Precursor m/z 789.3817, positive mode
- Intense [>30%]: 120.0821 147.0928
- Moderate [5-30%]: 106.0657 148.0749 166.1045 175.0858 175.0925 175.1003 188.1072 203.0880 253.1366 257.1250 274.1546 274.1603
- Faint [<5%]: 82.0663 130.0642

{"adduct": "[2M+H]+", "formula": "C19H22N8O2", "fragments": "188.1072 C12H14NO+; 147.0928 C9H11N2+; 120.0821 C8H10N+; 106.0657 C7H8N+; 82.0663 C5H8N+", "smiles": "c1ccccc1N(CCC(N)=O)C(=O)C1CCN(c2ccc3nnnn3n2)CC1", "instrument": "Bruker timsTOF Pro 2", "collision_energy": "60 eV", "ccs": "264.5"}
